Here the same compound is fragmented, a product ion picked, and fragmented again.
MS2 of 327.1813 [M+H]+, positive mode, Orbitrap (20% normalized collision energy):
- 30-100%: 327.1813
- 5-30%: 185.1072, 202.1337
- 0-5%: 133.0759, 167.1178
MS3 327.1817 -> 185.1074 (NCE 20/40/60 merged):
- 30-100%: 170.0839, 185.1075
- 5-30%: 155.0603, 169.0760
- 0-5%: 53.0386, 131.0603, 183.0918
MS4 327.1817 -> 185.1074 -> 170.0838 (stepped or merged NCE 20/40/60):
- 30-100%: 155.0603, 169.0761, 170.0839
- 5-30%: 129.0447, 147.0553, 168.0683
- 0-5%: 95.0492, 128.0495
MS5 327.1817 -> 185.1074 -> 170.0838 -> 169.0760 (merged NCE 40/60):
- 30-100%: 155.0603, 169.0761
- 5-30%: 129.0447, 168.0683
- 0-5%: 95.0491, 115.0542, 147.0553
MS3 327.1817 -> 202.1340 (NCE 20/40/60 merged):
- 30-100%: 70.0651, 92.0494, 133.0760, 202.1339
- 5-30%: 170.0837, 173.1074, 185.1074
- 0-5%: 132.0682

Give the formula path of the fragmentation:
C18H23N4O2+ -(C6H10N2O2)-> C12H13N2+ -(CH3)-> C11H10N2+ -(H)-> C11H9N2+
C18H23N4O2+ -(C6H7NO2)-> C12H16N3+
formula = C18H22N4O2
smiles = Cn1c(C2CCCN2C(=O)C2CCCC(=O)N2)nc2ccccc21
